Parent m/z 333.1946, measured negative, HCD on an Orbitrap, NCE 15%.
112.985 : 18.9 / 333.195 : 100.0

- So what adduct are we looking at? [M+Cl]-
- Candidate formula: C16H30N2O3
- What's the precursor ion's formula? C16H30ClN2O3-
- Unsaturation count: 3
